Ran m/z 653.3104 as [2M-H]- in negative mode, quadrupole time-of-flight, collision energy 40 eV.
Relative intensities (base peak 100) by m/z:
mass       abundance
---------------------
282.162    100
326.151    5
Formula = C18H21N3O3
Fragments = 326.151 C18H20N3O3-; 282.162 C17H20N3O-
Rdbe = 10
Smiles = Cn1nccc1C(NC(=O)CC1CCCc2ccccc21)C(=O)O
